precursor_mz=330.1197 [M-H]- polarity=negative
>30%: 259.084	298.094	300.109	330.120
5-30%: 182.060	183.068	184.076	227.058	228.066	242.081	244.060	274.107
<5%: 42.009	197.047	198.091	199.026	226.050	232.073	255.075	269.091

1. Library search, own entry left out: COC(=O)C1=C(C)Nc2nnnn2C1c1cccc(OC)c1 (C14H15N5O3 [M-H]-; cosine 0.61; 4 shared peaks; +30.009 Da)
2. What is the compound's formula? C15H17N5O4
3. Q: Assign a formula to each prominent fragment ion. 300.109 C14H14N5O3-; 298.094 C14H12N5O3-; 242.081 C14H12NO3-; 228.066 C13H10NO3-; 184.076 C12H10NO-
4. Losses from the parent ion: CH2O (formaldehyde) to 300.109, CH4O (methanol) to 298.094
5. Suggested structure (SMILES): COC(=O)C1=C(C)Nc2nnnn2C1c1ccc(OC)cc1OC
6. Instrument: Orbitrap ID-X
7. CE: 20% (normalized)
